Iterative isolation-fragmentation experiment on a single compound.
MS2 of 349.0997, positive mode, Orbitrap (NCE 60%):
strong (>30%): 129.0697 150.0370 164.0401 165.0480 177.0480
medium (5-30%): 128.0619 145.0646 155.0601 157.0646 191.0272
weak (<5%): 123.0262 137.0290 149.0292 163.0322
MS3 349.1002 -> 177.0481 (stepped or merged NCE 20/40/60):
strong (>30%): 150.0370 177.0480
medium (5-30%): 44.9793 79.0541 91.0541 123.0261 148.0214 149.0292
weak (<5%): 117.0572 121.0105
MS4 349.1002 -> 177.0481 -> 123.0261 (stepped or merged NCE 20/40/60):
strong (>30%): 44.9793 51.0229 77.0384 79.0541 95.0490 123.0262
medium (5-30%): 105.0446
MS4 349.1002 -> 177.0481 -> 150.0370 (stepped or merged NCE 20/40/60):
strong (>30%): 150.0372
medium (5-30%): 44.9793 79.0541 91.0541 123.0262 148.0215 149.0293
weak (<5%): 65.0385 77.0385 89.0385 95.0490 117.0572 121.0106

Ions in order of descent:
C20H17N2O2S+ -(C11H8O2)-> C9H9N2S+ -(C2H2N2)-> C7H7S+
C20H17N2O2S+ -(C11H8O2)-> C9H9N2S+ -(CHN)-> C8H8NS+
Precursor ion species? [M+H]+
Deduce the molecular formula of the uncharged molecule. C20H16N2O2S
What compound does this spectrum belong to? N-(4-methylbenzo[d]thiazol-2-yl)-2-(naphthalen-2-yloxy)acetamide
2D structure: Cc1cccc2sc(NC(=O)COc3ccc4ccccc4c3)nc12
